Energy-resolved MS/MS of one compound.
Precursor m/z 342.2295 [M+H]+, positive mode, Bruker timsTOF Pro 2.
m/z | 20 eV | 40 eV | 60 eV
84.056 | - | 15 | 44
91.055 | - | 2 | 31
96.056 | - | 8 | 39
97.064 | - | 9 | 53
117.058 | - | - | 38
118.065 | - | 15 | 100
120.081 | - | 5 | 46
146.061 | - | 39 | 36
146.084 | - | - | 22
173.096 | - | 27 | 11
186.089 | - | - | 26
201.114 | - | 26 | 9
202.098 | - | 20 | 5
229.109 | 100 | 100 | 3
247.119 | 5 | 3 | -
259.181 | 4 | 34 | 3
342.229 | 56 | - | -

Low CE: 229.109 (C12H13N4O+) most intense. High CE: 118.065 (C8H8N+) most intense.
FRAGMENTS	259.181 C16H23N2O+, 229.109 C12H13N4O+, 201.114 C11H13N4+, 173.096 C12H13O+, 146.084 C9H10N2+, 146.061 C9H8NO+, 120.081 C8H10N+, 118.065 C8H8N+
FORMULA	C19H27N5O
SMILES	Cc1ccc(C(=O)N2CC(C)CC(C)C2)cc1NCc1ncnn1C
